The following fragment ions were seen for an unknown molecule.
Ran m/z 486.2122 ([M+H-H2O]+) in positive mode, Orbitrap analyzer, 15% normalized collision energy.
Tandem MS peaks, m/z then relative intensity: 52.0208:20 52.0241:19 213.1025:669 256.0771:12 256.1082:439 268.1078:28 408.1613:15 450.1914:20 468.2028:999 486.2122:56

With [M+H-H2O]+ as the ion type, we get M = 486.2122 + 17.0033 = 503.2155.
124 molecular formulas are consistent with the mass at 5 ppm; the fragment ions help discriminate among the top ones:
C24H35F2NO6S +0.3 ppm, 98%
C21H30N9O4P -0.7 ppm, 98%
C27H29N5O5 -2.7 ppm, 97%
Parsimony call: C27H29N5O5 (-2.7 ppm, RDBE 16) beats C21H30N9O4P, which covers the fragments equally but needs more heteroatom kinds.
So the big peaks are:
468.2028 C27H26N5O3+, loss of water (H2O)
256.1082 C14H14N3O2+, loss of C13H14N2O2
213.1025 C13H13N2O+, loss of C14H15N3O3
Substructure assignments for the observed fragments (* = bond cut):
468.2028 *C1(CC2C(=O)NC(*)(C(C)C)c3nc4ccccc4c(=O)n32)c2ccccc2N2C(=O)C(C)(C)NC21
256.1082 *C1C(=O)NC(*)(C(C)C)c2nc3ccccc3c(=O)n21
213.1025 *CC1(*)c2ccccc2N2C(=O)C(C)(C)NC21
Here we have Scequinadoline I, C27H29N5O5, whose SMILES is CC(C)C1(O)NC(=O)C(CC2(O)c3ccccc3N3C(=O)C(C)(C)NC32)n2c1nc1ccccc1c2=O.
